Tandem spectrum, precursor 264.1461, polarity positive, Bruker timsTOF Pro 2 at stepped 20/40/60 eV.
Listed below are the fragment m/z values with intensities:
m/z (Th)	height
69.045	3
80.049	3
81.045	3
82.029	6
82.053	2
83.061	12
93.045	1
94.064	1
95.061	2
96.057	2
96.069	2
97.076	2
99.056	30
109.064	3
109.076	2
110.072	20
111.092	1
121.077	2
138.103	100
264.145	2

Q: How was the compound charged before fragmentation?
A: [M+H]+
Q: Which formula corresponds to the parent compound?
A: C12H17N5O2
Q: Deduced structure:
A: CCn1cc(NC(C)C(=O)Nc2cc(C)no2)cn1
